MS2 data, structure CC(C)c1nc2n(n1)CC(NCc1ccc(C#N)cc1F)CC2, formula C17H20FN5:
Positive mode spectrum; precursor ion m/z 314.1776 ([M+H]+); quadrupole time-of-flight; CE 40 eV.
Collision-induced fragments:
STRONG (above 30% of base peak) | 134.041 [C8H5FN+]	138.103 [C7H12N3+]	164.119 [C9H14N3+]	189.083 [C11H10FN2+]
MEDIUM (5-30%) | 122.072 [C6H8N3+]	123.080 [C6H9N3+]	125.095 [C6H11N3+]	126.103 [C6H12N3+]	148.088 [C8H10N3+]	149.095 [C8H11N3+]	152.119 [C8H14N3+]	314.177 [C17H21FN5+]
WEAK (below 5%) | 111.080 [C5H9N3+]	162.103 [C9H12N3+]	166.134 [C9H16N3+]	203.098 [C12H12FN2+]
